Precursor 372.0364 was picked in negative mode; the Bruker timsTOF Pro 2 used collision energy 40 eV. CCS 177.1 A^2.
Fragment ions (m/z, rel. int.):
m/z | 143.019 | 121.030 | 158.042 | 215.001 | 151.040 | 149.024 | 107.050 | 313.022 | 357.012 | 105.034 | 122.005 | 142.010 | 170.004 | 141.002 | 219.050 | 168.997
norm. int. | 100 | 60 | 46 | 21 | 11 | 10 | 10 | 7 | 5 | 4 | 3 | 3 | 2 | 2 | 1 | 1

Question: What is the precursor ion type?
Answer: [M-H]-
Question: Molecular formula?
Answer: C15H13F2NO6S
Question: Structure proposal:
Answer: COc1ccc(C(=O)O)cc1S(=O)(=O)Nc1cc(F)c(OC)c(F)c1
Question: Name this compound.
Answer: 3-[(3,5-difluoro-4-methoxyphenyl)sulfamoyl]-4-methoxybenzoic acid
